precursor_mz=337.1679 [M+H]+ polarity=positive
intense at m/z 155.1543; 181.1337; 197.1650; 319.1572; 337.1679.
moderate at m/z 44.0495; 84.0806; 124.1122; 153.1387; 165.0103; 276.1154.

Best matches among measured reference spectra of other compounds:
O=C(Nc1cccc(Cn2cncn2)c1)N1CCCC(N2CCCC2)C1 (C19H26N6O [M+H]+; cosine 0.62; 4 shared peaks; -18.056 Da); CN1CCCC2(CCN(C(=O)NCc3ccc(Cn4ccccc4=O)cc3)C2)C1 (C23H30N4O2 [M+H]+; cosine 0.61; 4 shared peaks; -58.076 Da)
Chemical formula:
C18H25ClN2O2
Product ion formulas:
319.1572 C18H24ClN2O+; 197.1650 C11H21N2O+; 181.1337 C10H17N2O+; 165.0103 C9H6ClO+; 155.1543 C9H19N2+; 124.1122 C8H14N+; 84.0806 C5H10N+; 44.0495 C2H6N+
Elucidated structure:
CN1CCCC1C1CCCN1C(=O)CC(O)c1ccc(Cl)cc1
Instrument:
Orbitrap ID-X
Collision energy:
NCE 30
